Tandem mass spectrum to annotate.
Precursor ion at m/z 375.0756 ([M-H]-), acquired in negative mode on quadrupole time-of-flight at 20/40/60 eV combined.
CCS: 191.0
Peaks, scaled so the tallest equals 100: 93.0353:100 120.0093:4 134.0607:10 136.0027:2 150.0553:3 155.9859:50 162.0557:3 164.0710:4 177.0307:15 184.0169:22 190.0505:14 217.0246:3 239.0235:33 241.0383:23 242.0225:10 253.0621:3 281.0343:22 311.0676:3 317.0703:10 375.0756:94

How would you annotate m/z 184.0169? C8H7ClNO2-
Formula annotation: C18H17ClN2O5
What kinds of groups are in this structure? amide, benzene ring, aryl chloride
Compound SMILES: O=C(COc1ccccc1)NCC(=O)Nc1cc2c(cc1Cl)OCCO2
Molecule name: N-{[(7-chloro-2,3-dihydro-1,4-benzodioxin-6-yl)carbamoyl]methyl}-2-phenoxyacetamide
